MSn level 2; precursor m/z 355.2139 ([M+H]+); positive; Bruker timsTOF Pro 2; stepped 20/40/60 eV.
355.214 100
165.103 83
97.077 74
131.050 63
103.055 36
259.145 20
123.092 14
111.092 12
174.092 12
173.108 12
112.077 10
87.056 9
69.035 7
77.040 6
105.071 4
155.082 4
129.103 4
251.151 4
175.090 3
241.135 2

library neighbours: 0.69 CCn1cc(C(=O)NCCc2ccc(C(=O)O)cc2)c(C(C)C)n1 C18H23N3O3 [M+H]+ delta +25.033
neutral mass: 354.2056
formula: C20H26N4O2
smiles: Cc1cc(C)n(C(C)CC(=O)N2CCNC(=O)CC2c2ccccc2)n1
